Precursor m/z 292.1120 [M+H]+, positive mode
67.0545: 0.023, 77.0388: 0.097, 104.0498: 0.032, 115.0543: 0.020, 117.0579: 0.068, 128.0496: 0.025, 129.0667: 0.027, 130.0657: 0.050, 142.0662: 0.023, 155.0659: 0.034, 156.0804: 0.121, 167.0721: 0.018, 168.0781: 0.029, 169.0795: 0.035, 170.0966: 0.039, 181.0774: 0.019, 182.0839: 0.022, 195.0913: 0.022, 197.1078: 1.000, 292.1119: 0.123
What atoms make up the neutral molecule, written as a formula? C14H17N3O2S. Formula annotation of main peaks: 197.1078 C13H13N2+; 104.0498 C7H6N+; 77.0388 C6H5+. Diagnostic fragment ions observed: 77.0388 = phenyl. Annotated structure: CS(=O)(=O)NCc1nn(-c2ccccc2)c2c1CCC2. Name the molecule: N-({1-phenyl-1H,4H,5H,6H-cyclopenta[c]pyrazol-3-yl}methyl)methanesulfonamide. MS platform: Bruker timsTOF Pro 2. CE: stepped 20/40/60 eV. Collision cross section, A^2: 166.2.
